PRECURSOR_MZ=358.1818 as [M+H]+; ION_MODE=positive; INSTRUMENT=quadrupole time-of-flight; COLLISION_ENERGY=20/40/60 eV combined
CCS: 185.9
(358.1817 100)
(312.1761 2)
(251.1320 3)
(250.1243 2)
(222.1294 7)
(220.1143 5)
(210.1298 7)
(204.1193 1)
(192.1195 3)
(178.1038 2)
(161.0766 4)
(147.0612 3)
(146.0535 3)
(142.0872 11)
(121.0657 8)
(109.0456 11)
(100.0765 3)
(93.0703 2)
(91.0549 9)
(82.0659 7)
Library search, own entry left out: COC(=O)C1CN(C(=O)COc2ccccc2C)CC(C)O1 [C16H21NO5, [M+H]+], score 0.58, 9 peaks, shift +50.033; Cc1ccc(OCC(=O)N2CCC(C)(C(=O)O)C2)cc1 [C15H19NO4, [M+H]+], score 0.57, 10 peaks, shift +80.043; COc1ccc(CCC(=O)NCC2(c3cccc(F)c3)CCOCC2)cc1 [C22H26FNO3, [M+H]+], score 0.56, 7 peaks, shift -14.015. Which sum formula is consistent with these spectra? C21H24FNO3. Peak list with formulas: 222.1294 C13H17FNO+; 210.1298 C12H17FNO+; 142.0872 C7H12NO2+; 109.0456 C7H6F+; 82.0659 C5H8N+. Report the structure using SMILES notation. Cc1cccc(OCC(=O)N2CCC(CO)(Cc3ccc(F)cc3)C2)c1. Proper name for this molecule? 1-{3-[(4-fluorophenyl)methyl]-3-(hydroxymethyl)pyrrolidin-1-yl}-2-(3-methylphenoxy)ethan-1-one.
